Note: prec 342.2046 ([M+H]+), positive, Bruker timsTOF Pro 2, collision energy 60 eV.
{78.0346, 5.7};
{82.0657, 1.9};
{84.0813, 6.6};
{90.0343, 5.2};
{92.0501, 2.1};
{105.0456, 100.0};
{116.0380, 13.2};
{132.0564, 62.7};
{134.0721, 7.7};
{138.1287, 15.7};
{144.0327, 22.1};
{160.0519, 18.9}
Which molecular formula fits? C17H23N7O
Substructure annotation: amide, tertiary amine, benzene ring, piperidine
What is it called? 3-(5-amino-1H-1,2,3,4-tetrazol-1-yl)-N-[3-(piperidin-1-yl)cyclobutyl]benzamide
Proposed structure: Nc1nnnn1-c1cccc(C(=O)NC2CC(N3CCCCC3)C2)c1
